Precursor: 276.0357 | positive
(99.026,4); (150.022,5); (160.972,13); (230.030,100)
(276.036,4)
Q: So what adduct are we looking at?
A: [M+H]+
Q: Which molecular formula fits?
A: C10H13NO4S2
Q: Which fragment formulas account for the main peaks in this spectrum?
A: 230.030 C9H12NO2S2+, 160.972 C5H5O2S2+, 150.022 C4H8NO3S+
Q: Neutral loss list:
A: CH2O2 (formic acid (or H2O + CO)) to 230.030
Q: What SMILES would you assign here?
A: OC(=O)C1CCCN1S(=O)(=O)c1ccc(C)s1
Q: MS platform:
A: Orbitrap ID-X
Q: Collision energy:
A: 15% (normalized)
